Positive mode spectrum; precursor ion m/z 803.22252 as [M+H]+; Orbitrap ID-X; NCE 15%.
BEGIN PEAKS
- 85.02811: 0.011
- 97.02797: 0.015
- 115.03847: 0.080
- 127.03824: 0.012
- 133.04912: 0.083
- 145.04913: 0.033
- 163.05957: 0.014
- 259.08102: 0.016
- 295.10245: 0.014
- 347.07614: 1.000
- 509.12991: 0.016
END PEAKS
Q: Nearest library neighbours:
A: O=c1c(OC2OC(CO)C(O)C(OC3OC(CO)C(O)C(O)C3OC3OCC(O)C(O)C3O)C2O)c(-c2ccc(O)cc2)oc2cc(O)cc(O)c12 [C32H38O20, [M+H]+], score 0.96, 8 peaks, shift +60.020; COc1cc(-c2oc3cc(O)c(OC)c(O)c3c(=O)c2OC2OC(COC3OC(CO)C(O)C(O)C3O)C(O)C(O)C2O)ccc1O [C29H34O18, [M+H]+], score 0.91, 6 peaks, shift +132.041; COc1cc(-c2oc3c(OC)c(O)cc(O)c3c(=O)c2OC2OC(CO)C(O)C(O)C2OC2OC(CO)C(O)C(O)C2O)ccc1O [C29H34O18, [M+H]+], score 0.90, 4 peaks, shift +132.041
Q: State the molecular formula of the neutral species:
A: C34H42O22
Q: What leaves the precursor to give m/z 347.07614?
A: C17H28O14
Q: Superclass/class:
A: Phenylpropanoids and polyketides > Flavonoids > Flavonoid glycosides
Q: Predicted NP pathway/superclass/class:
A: Shikimates and Phenylpropanoids > Flavonoids > Flavonols
Q: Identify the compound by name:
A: 3-O-[b-D-Apiofuranosyl-(1-2)-[b-D-glucopyranosyl-(
Q: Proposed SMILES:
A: COc1cc(-c2oc3cc(O)c(OC)c(O)c3c(=O)c2OC2OC(COC3OC(CO)C(O)C(O)C3O)C(O)C(O)C2OC2OCC(O)(CO)C2O)ccc1O
Q: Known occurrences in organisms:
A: Spinacia oleracea
